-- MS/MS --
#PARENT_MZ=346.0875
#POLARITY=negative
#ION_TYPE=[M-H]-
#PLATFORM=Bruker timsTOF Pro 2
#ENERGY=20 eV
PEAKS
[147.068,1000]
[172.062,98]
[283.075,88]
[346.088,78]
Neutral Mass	347.0949
Formula	C16H15ClFN5O
Fragments	172.062 C8H6N5-; 147.068 C7H7N4-
Groups	urea, benzene ring, pyrazole, pyrimidine, aryl fluoride, aryl chloride
Smiles	Cc1cc2nccc(NC(=O)NC(C)c3c(F)cccc3Cl)n2n1
Name	1-[1-(2-chloro-6-fluorophenyl)ethyl]-3-{2-methylpyrazolo[1,5-a]pyrimidin-7-yl}urea
